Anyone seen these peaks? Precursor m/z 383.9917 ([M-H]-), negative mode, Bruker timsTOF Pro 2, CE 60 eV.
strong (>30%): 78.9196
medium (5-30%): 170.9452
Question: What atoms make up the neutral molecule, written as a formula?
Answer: C15H16BrNO4S
Question: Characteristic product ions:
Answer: 78.9196 = bromide
Question: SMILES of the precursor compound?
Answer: CCCOc1cc(S(=O)(=O)Nc2ccccc2O)ccc1Br
